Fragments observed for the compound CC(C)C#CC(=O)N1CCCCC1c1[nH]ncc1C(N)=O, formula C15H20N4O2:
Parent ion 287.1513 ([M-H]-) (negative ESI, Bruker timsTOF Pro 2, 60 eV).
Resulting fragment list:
medium (5-30%): 67.0563 / 89.0152 / 106.0422 / 107.0619 / 110.0626 / 121.0773 / 136.0519 / 142.0418 / 146.0611 / 148.0515 / 149.0616 / 150.1017 / 163.0746 / 172.0390 / 219.0869
large (30-100%): 106.0538 / 120.0210 / 133.0764 / 134.0366
CCS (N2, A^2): 171.4
